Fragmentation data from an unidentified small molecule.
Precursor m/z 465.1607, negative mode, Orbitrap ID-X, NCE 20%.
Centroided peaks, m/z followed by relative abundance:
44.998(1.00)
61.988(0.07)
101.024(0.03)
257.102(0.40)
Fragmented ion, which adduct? [M+HCOO]-
Enter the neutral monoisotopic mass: 420.1632
Parent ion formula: C19H29O13-
Fragment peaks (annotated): 257.102 C12H17O6-; 101.024 C4H5O3-; 44.998 CHO2-
Deduce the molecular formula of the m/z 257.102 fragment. C12H17O6-
How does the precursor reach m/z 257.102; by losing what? C7H12O7
Suggest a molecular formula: C18H28O11
Double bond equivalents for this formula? 5
Class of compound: Carbohydrates and carbohydrate conjugates
Detected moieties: ester; alcohol; methoxy; glycoside
Structure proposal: COC(=O)C1=COC(OC2OC(CO)C(O)C(O)C2O)C2C(C)OC(OC)CC12
What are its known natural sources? Cornus officinalis, Sarracenia purpurea, Sarracenia alata
